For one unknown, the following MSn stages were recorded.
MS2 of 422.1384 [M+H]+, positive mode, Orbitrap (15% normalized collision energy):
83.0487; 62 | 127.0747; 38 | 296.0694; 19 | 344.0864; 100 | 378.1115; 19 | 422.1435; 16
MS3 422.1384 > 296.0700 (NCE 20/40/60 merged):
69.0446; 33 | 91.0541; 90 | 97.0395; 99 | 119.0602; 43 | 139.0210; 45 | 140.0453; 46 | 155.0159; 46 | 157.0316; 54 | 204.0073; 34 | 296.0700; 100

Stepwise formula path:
C19H24N3O6S+ -(C7H10O2)-> C12H14N3O4S+
Assigned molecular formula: C19H23N3O6S
Molecule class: Organoheterocyclic compounds / Azaspirodecane derivatives
Substance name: 8-{3-[2-(4-METHYLBENZENESULFONYL)ETHYL]-1,2,4-OXADIAZOLE-5-CARBONYL}-1,4-DIOXA-8-AZASPIRO[4.5]DECANE
Assigned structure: Cc1ccc(S(=O)(=O)CCc2noc(C(=O)N3CCC4(CC3)OCCO4)n2)cc1
